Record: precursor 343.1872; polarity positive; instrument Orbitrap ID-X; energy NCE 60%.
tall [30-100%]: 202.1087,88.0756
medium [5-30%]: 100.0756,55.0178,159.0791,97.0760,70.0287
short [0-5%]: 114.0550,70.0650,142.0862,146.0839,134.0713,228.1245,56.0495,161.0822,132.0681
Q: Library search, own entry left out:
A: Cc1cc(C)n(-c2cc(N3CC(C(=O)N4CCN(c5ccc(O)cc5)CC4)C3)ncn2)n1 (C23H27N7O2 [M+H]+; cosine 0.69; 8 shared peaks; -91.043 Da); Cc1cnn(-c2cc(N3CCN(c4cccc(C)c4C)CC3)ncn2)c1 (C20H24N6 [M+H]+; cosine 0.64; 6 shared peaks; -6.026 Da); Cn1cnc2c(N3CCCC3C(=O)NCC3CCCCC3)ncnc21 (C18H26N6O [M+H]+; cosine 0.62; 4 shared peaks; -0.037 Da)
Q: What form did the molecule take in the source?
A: [M+H]+
Q: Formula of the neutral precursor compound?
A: C17H22N6O2
Q: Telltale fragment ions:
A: 100.0756 = methylene-morpholinium
Q: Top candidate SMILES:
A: Cc1cc(C)n(-c2cc(N3CC(C(=O)N4CCOCC4)C3)ncn2)n1
